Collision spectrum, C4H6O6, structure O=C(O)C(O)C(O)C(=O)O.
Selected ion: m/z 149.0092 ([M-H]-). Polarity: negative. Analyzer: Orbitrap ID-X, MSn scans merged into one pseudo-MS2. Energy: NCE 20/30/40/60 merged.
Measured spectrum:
# Product m/z,norm. int.,Ion
41.0029,14,C2HO-
43.0185,17,C2H3O-
44.9978,8,CHO2-
59.0134,28,C2H3O2-
72.9926,60,C2HO3-
75.0083,6,C2H3O3-
87.0082,88,C3H3O3-
103.0031,12,C3H3O4-
105.0189,7,C3H5O4-
130.9979,3,C4H3O5-
149.0084,100,C4H5O6-
